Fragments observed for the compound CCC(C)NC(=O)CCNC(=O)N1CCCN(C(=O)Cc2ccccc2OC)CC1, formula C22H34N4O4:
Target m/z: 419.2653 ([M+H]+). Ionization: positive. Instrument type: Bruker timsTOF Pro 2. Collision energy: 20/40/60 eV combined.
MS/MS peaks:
+++ over 30%	101.108 / 121.065 / 127.087 / 249.161 / 346.177 / 419.267
++ 5 to 30%	91.055 / 171.114
Collision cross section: 195.4
